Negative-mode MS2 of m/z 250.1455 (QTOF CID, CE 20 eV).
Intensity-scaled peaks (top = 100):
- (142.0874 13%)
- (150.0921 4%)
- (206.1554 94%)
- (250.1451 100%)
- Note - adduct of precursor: [M-H]-
- Formulas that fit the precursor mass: C7H21N7OS (-0.2 ppm), C14H21NO3 (+2.5 ppm), C8H22N5O2P (+6.6 ppm), C12H18FN5 (-7.4 ppm), C7H18FN7O2 (+8.7 ppm); 8 CHNOPSFCl formulas within 10 ppm
- Proposed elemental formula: C14H21NO3
- Give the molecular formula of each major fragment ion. 206.1554 C13H20NO-; 150.0921 C9H12NO-; 142.0874 C7H12NO2-
- Characteristic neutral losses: CO2 (carbon dioxide) to 206.1554
- What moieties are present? carboxylic acid, amide, piperidine
- Can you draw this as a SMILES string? CC1CCC(C(=O)O)CN1C(=O)C1CC=CCC1
